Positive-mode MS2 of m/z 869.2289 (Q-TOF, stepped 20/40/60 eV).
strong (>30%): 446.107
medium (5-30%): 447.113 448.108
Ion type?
[2M+Na]+
Top-ranked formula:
C21H21N5OS2
